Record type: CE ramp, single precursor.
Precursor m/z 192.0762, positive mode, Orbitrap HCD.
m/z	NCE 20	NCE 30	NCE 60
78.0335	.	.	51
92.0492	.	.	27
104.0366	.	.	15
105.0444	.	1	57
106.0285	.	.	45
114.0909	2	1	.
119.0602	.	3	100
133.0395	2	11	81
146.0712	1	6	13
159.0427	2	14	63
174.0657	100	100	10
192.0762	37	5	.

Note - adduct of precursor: [M+H]+
Major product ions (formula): 174.0657 C9H8N3O+; 159.0427 C8H5N3O+; 146.0712 C8H8N3+; 78.0335 C5H4N+
Formula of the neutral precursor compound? C9H9N3O2
Assigned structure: Cn1cc(-c2c[nH]cc2C(=O)O)cn1
